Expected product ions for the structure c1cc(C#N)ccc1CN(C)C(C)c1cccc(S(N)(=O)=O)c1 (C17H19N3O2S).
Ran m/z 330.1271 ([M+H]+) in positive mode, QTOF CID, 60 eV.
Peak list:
120.082 (8), 116.050 (75), 104.062 (74), 103.055 (100), 102.047 (7), 93.070 (3), 91.055 (10), 89.039 (16), 81.976 (4), 79.980 (45), 79.054 (10), 77.039 (67)
